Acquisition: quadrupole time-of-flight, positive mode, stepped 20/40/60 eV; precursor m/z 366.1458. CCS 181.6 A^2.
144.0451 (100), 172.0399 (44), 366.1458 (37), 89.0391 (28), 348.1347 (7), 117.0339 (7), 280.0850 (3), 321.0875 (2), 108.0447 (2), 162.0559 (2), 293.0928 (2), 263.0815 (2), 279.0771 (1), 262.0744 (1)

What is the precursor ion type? [M+H]+. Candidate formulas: C13H16F5N7 (-0.6 ppm), C8H22F3N9S2 (-1.8 ppm), C20H19N3O4 (+2.6 ppm), C12H24ClN7O2S (-4.2 ppm), C11H26F2N3O4PS (+9.7 ppm); 85 CHNOPSFCl formulas within 10 ppm. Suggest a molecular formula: C20H19N3O4. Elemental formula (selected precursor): C20H20N3O4+. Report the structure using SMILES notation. CN(C)C(=O)COc1ccc(NC(=O)c2cc3ccccc3c(=O)[nH]2)cc1. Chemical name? N-{4-[(dimethylcarbamoyl)methoxy]phenyl}-1-oxo-1,2-dihydroisoquinoline-3-carboxamide.
